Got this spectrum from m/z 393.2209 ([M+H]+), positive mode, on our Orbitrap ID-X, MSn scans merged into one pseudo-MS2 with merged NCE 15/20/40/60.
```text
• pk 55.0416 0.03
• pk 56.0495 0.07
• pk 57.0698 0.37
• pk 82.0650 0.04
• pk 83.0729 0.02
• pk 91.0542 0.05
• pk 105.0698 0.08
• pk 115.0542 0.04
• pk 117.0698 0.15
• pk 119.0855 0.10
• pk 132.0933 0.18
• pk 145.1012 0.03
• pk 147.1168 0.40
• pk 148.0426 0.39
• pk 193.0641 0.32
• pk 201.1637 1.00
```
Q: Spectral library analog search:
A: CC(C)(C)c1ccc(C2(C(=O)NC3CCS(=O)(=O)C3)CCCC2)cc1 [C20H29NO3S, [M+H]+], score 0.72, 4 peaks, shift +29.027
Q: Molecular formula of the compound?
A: C21H32N2O3S
Q: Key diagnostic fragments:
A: 57.0698 = butyl cation
Q: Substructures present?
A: amide; sulfone; tertiary amine; benzene ring
Q: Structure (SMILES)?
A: CC(C)(C)c1ccc(C2(NC(=O)CN3CCS(=O)(=O)CC3)CCCC2)cc1
Q: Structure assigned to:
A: N-[1-(4-tert-butylphenyl)cyclopentyl]-2-(1,1-dioxo-1lambda6-thiomorpholin-4-yl)acetamide
